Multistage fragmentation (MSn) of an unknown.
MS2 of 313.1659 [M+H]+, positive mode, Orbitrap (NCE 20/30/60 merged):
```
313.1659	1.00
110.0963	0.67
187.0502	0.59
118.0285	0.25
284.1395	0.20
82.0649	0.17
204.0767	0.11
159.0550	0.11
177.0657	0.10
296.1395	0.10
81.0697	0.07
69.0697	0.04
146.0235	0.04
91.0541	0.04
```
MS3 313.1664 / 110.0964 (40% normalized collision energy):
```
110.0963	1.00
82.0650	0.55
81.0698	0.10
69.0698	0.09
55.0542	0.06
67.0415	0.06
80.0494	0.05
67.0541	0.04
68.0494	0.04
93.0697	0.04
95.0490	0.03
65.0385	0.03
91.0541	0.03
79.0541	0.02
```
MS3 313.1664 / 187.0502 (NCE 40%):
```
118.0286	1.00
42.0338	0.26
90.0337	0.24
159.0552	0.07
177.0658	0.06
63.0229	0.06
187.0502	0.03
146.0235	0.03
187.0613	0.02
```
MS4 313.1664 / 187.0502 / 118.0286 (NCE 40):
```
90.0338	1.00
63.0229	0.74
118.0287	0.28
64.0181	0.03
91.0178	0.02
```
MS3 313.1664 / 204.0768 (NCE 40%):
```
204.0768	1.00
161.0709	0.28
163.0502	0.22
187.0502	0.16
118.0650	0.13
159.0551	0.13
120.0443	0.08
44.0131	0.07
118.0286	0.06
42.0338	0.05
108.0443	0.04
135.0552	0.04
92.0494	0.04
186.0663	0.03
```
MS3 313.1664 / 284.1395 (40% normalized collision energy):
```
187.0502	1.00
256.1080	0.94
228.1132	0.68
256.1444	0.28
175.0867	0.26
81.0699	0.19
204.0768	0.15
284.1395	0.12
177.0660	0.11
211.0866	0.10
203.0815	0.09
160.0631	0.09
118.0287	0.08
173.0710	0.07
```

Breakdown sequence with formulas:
C17H21N4O2+, minus C10H9N3O2 gives C7H12N+
C17H21N4O2+, minus C7H14N2 gives C10H7N2O2+
C17H21N4O2+, minus C7H11N gives C10H10N3O2+
C17H21N4O2+, minus CH3N gives C16H18N3O2+
1. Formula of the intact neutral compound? C17H20N4O2
2. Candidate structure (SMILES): Cc1nc2cc(C(=O)NC3CCNC34CCC4)ccc2c(=O)[nH]1
